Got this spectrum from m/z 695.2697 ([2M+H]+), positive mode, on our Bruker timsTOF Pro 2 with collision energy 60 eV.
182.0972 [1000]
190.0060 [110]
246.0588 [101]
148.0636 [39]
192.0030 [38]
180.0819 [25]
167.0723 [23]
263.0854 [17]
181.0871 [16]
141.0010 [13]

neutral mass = 347.1304
formula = C17H21N3O3S
smiles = CCCNC(=O)NCc1ccccc1NS(=O)(=O)c1ccccc1
